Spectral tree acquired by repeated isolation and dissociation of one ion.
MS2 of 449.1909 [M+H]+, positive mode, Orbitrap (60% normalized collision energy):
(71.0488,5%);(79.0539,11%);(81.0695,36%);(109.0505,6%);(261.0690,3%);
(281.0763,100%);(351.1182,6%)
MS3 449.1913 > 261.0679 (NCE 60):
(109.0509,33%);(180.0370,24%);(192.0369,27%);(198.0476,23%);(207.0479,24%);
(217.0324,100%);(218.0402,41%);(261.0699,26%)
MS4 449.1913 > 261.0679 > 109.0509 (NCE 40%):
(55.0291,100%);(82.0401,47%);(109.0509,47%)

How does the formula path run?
C21H24F3N6O2+ -(C10H17FO2)-> C11H7F2N6+
{"formula": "C21H23F3N6O2", "smiles": "OC1CCC(Nc2ncc3nc(Nc4c(F)cc(F)cc4F)n(C4CCOC4)c3n2)CC1", "name": "Tanzisertib"}
